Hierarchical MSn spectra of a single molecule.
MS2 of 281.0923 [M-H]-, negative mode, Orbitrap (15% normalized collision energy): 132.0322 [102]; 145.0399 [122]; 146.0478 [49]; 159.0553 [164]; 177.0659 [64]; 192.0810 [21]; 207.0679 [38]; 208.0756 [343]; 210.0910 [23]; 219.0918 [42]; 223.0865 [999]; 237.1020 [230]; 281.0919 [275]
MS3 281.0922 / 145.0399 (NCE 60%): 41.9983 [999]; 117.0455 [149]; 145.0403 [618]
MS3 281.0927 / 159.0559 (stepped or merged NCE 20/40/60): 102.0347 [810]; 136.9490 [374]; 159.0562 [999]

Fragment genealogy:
C16H13N2O3-, minus C8H8O2 gives C8H5N2O-
C16H13N2O3-, minus C7H6O2 gives C9H7N2O-
{"formula": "C16H14N2O3", "smiles": "O=C(O)COc1nn(Cc2ccccc2)c2ccccc12", "name": "bendazac"}
